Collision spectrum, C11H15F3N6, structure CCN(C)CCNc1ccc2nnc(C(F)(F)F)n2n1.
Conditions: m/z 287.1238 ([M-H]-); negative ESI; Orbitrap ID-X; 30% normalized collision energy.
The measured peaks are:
187.023 100
188.031 4
215.042 11
228.050 4
242.065 5
287.123 19
